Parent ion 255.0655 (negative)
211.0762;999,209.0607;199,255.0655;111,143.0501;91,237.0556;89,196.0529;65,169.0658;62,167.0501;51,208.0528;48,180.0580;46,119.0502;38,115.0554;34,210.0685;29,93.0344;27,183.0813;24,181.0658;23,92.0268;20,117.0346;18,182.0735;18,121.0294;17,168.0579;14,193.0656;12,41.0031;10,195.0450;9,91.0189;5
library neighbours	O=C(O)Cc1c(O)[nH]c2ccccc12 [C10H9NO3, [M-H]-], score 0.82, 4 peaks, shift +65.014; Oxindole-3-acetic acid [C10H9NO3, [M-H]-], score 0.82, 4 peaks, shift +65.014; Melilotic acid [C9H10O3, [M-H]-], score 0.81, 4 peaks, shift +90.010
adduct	[M-H]-
neutral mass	256.0736
formula	C15H12O4
fragments	237.0556 C15H9O3-, 211.0762 C14H11O2-, 209.0607 C14H9O2-
neutral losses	H2O (water) to 237.0556, CO2 (carbon dioxide) to 211.0762, CH2O2 (formic acid (or H2O + CO)) to 209.0607
groups	lactone; phenol; benzene ring
smiles	O=C1OC(c2ccc(O)cc2)Cc2cccc(O)c21
name	Hydrangenol
instrument	Orbitrap ID-X, MSn scans merged into one pseudo-MS2
collision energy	NCE 20/30/40/60 merged
